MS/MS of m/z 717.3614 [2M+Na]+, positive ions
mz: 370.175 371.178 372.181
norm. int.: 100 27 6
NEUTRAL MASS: 347.1845
FORMULA: C18H25N3O4
FRAGMENTS: 370.175 C18H25N3NaO4+
INSTRUMENT: Bruker timsTOF Pro 2
COLLISION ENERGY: 40 eV
CCS: 257.7
